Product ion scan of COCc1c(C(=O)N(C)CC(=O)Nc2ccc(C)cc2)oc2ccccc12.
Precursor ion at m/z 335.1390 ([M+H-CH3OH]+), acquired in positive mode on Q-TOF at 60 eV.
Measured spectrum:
mz = np.array([103.055, 77.039, 131.050, 159.045, 91.055, 102.047, 120.082, 146.061])
h = np.array([100, 61, 60, 57, 45, 30, 27, 26])
ann = ["C8H7+", "C6H5+", "C9H7O+", "C10H7O2+", "C7H7+", "C8H6+", "C8H10N+", "C9H8NO+"]
